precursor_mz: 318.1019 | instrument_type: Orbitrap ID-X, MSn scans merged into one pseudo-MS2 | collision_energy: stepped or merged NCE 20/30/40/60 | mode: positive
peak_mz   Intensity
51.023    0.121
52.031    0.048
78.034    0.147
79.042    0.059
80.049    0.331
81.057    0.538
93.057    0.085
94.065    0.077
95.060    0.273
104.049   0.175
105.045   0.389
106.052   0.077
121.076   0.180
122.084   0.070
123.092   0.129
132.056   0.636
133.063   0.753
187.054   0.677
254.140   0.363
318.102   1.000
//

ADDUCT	[M+H]+
PRECURSOR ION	C14H16N5O2S+
FRAGMENTS	187.054 C7H11N2O2S+, 133.063 C7H7N3+, 132.056 C7H6N3+, 121.076 C7H9N2+, 105.045 C6H5N2+, 104.049 C7H6N+, 95.060 C5H7N2+, 78.034 C5H4N+
FORMULA	C14H15N5O2S
RDBE	10
GROUPS	aniline nitrogen; sulfonamide; benzene ring; pyrazole
NAME	3-cyclopropyl-N-(1H-indazol-4-yl)-1-methyl-1H-pyrazole-5-sulfonamide
SMILES	Cn1nc(C2CC2)cc1S(=O)(=O)Nc1cccc2[nH]ncc12
